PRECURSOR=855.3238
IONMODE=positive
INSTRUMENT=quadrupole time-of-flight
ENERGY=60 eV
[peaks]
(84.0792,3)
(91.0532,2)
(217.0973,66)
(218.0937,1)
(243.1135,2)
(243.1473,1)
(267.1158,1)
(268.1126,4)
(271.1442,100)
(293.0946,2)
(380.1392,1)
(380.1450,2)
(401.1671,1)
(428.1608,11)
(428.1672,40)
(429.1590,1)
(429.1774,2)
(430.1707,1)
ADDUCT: [2M+H]+
NEUTRAL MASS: 427.1566
FORMULA: C22H25N3O4S
DIAGNOSTIC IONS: 91.0532 = benzyl/tropylium; 84.0792 = tetrahydropyridinium (piperidine type)
RDBE: 12
SMILES: O=C1CC(N2CCC(NS(=O)(=O)c3ccccc3)CC2)C(=O)N1Cc1ccccc1
